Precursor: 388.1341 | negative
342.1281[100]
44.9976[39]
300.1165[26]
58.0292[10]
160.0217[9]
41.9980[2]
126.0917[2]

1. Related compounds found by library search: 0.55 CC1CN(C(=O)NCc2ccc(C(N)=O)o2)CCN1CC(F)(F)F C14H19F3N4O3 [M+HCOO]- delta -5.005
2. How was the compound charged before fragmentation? [M+HCOO]-
3. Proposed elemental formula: C18H21N3O2S
4. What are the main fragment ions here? 300.1165 C16H18N3OS-; 160.0217 C9H6NS-; 58.0292 C2H4NO-
5. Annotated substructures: amide, pyridine, piperidine, thiophene
6. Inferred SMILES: CC(=O)N1CCC(C(=O)NCc2ccnc(-c3cccs3)c2)CC1
7. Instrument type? Orbitrap ID-X
8. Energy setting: NCE 15/20/60 merged
